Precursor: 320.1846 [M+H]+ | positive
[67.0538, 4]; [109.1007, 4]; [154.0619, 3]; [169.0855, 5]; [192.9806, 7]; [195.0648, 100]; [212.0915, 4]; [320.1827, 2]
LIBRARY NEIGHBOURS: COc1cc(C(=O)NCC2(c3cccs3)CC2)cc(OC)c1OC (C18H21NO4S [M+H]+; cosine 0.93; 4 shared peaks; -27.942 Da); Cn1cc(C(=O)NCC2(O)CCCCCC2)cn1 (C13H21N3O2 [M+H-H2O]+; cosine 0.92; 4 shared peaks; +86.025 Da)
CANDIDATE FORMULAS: C13H25F4NO3 (+0.8 ppm), C11H22FN7O3 (+1.6 ppm), C18H25NO4 (-3.2 ppm), C16H24F3NO2 (+4.4 ppm); 10 CHNOPSFCl formulas within 5 ppm
FORMULA: C18H25NO4
SMILES: COc1cc(C(=O)NCCC2=CCCCC2)cc(OC)c1OC
INSTRUMENT: Orbitrap ID-X
COLLISION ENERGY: 30% (normalized)
